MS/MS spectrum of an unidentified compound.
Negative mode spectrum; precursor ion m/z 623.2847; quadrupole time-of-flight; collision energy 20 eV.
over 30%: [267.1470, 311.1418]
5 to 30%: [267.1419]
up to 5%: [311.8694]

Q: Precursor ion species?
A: [2M-H]-
Q: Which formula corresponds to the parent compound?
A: C18H20N2O3
Q: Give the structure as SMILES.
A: CCC(NC(=O)Cc1ccc(C)nc1)(C(=O)O)c1ccccc1
